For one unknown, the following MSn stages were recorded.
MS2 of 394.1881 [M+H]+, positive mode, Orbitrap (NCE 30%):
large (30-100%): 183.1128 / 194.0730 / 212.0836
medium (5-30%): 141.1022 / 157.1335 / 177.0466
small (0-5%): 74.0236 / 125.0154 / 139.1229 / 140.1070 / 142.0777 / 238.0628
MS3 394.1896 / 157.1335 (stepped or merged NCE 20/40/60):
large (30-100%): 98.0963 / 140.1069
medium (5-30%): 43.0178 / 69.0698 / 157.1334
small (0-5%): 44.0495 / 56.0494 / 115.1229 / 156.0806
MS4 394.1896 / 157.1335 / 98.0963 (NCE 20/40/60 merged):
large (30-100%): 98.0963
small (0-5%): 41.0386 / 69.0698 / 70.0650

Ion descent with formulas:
C20H29ClN3O3+, minus C12H12ClNO2 gives C8H17N2O+, minus C2H5NO gives C6H12N+
{"formula": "C20H28ClN3O3", "smiles": "C(=O)(NCC1CCN(C(C)=O)CC1)N1CCC(O)(Cc2cccc(Cl)c2)C1"}
